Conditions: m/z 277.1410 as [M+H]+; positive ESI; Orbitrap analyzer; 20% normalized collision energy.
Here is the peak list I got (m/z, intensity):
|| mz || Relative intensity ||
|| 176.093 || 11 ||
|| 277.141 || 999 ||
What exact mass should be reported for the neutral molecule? 276.1335. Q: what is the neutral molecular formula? C12H16N6O2. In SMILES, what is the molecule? CNC(=O)C1CN(c2cc(C)nc3ncnn23)CCO1.
